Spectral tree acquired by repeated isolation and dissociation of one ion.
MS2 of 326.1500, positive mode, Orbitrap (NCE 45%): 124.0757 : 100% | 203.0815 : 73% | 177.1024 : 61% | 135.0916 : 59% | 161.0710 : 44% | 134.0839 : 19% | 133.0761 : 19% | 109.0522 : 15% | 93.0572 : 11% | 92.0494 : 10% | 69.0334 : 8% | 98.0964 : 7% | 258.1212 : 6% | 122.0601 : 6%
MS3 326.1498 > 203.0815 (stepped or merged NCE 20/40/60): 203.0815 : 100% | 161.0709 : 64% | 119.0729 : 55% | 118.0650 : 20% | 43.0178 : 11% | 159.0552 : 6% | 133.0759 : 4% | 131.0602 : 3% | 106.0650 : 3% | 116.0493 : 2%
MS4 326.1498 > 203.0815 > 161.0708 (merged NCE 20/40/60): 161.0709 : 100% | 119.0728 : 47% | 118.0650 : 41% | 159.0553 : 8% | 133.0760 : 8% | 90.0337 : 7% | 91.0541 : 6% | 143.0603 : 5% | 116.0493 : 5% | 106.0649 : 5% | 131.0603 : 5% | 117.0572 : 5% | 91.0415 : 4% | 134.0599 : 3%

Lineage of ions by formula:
C18H20N3O3+ -(C7H9NO)-> C11H11N2O2+ -(C2H2O)-> C9H9N2O+
Question: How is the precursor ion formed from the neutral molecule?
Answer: [M+H]+
Question: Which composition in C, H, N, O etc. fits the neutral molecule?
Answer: C18H19N3O3
Question: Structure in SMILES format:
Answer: c1cc2c(cc1NC(=O)Nc1ccc(OC)cc1)CCN2C(C)=O
